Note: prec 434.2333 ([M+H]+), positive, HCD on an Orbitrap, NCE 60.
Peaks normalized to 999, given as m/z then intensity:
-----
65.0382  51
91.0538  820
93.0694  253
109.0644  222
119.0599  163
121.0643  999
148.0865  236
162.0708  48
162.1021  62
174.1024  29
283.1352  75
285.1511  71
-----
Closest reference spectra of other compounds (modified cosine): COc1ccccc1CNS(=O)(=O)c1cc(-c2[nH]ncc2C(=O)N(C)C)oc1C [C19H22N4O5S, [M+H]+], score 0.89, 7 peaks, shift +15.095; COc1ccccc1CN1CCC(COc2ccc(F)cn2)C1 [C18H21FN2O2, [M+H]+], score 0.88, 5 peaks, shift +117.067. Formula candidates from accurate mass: C12H35N9O4S2 (+1.6 ppm), C15H31F4N7OS (+3.1 ppm), C21H33F2NO6 (-3.6 ppm), C25H28FN5O (-4.1 ppm); 45 CHNOPSFCl formulas within 5 ppm. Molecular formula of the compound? C25H28FN5O. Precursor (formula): C25H29FN5O+. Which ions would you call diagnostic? 91.0538 = benzyl/tropylium. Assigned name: 1-(2-FLUOROPHENYL)-4-{6-[(2-METHOXYPHENYL)METHYL]-5H,6H,7H,8H-PYRIDO[4,3-D]PYRIMIDIN-2-YL}PIPERAZINE. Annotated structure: C1CN(c2ncc3c(n2)CCN(Cc2ccccc2OC)C3)CCN1c1ccccc1F.
